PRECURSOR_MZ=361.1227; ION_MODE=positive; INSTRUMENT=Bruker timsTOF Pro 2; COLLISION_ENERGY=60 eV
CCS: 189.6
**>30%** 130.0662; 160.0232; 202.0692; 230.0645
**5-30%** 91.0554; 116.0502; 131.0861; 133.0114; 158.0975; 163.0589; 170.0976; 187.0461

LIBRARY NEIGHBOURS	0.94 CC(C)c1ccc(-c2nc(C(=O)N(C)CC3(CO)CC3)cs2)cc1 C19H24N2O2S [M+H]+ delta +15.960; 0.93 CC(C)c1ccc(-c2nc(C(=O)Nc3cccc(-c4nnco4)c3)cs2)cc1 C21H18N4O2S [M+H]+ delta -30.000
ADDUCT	[M+H]+
CANDIDATE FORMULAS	C19H16N6S (-0.8 ppm), C18H20N2O4S (+2.9 ppm), C16H22F2N2OS2 (+3.5 ppm); 106 CHNOPSFCl formulas within 10 ppm
FORMULA	C18H20N2O4S
PRECURSOR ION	C18H21N2O4S+
RDBE	10
SMILES	c1cc(C(C)C)ccc1-c1nc(C(=O)N2CCOCC2C(=O)O)cs1
